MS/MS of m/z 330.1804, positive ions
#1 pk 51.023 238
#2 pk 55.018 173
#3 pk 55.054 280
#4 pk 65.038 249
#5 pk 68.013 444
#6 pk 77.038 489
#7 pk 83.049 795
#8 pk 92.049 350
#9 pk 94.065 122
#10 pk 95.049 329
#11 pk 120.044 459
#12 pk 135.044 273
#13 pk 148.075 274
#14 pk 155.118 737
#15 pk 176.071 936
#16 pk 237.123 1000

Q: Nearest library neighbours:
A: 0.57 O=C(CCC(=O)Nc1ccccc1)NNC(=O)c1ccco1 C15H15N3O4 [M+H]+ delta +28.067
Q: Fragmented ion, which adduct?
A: [M+H]+
Q: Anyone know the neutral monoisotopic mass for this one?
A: 329.1739
Q: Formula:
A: C18H23N3O3
Q: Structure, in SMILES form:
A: CC1(C)CC(=O)CC(=NNC(=O)CCC(=O)Nc2ccccc2)C1
Q: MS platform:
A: Orbitrap ID-X, MSn scans merged into one pseudo-MS2
Q: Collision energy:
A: stepped or merged NCE 20/30/40/60
